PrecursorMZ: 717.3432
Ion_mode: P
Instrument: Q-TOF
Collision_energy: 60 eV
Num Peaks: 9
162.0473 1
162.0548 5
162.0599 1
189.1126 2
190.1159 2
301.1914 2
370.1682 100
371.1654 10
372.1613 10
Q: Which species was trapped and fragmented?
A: [2M+Na]+
Q: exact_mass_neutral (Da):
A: 347.1780
Q: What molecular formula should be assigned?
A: C17H25N5OS
Q: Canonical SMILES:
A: Cn1cnnc1C1CCN(C(=O)Cc2csc(C(C)(C)C)n2)CC1
